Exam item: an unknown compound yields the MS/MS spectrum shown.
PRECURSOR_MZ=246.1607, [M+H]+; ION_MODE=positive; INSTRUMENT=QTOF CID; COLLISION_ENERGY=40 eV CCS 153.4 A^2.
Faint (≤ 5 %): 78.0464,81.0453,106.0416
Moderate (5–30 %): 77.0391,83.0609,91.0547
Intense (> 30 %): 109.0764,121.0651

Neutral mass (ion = [M+H]+): 246.1607 - 1.0073 = 245.1534 Da.
Of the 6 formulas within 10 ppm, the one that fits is C14H19N3O (+2.5 ppm, RDBE 7).
Product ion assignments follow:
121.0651 C8H9O+, loss of C6H11N3; methoxybenzyl
109.0764 C6H9N2+, loss of C8H11NO
91.0547 C7H7+, loss of C7H13N3O; benzyl/tropylium
83.0609 C4H7N2+, loss of C10H13NO
78.0464 C6H6+, loss of C8H14N3O
77.0391 C6H5+, loss of C8H15N3O; phenyl
Fragments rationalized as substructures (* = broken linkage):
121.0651 *Cc1ccc(OC)cc1
109.0764 *C(C)c1nccn1C
91.0547 *Cc1ccc(*)cc1
83.0609 *c1nccn1C
Solution: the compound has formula C14H19N3O and SMILES COc1ccc(CNC(C)c2nccn2C)cc1.
